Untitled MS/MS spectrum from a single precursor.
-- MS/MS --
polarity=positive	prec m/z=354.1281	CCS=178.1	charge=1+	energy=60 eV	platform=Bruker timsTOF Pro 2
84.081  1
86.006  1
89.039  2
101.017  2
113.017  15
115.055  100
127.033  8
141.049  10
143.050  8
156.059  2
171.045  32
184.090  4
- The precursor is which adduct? [M+H]+
- Exact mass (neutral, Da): 353.1198
- Can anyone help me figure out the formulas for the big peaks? 171.045 C11H7O2+, 115.055 C9H7+, 113.017 C4H5N2S+
- What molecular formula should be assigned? C19H19N3O2S
- Top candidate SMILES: O=C(c1cc2ccccc2cc1O)N1CCCN(c2nccs2)CC1
- Substance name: 3-[4-(1,3-thiazol-2-yl)-1,4-diazepane-1-carbonyl]naphthalen-2-ol
